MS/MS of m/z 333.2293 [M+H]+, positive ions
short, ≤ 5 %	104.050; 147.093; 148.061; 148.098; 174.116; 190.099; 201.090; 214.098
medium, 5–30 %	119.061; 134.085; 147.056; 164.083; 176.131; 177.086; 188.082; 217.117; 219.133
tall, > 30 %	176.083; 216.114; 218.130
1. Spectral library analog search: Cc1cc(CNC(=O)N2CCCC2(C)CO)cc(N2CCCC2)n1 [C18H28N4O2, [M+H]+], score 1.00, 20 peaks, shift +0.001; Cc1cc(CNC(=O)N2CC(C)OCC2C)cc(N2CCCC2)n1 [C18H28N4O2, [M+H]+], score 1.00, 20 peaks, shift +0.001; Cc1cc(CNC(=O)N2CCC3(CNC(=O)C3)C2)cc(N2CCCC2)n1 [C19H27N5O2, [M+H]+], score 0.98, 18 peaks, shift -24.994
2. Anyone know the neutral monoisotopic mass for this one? 332.2212
3. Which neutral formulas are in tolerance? C18H28N4O2 (+2.4 ppm), C15H29F5N2 (-9.2 ppm), C23H28N2 (-9.7 ppm); 15 CHNOPSFCl formulas within 10 ppm
4. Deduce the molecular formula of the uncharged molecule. C18H28N4O2
5. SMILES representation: Cc1cc(CNC(=O)N2CCC(O)C2(C)C)cc(N2CCCC2)n1
6. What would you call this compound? 3-hydroxy-2,2-dimethyl-N-{[2-methyl-6-(pyrrolidin-1-yl)pyridin-4-yl]methyl}pyrrolidine-1-carboxamide
7. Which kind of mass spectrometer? Bruker timsTOF Pro 2
8. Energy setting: 60 eV
9. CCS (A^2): 188.9
